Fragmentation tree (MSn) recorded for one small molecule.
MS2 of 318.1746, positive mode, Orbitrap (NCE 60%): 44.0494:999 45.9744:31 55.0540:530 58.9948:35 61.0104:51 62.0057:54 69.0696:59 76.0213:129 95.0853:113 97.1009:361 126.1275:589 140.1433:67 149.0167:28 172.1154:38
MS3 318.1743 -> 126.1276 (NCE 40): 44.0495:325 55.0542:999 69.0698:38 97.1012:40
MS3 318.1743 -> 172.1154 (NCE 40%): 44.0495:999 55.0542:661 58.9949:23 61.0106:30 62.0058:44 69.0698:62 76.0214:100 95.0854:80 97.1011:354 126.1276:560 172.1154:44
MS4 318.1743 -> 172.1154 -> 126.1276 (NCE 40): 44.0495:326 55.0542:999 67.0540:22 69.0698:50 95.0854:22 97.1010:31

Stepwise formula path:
C16H24N5S+ -(C8H8N4S)-> C8H16N+
C16H24N5S+ -(C7H6N4)-> C9H18NS+ -(CH2S)-> C8H16N+
PRECURSOR_TYPE:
[M+H]+
Proposed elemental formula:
C16H23N5S
Best-matching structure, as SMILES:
c1ccc(-n2nnnc2SCCNCC2CCCCC2)cc1
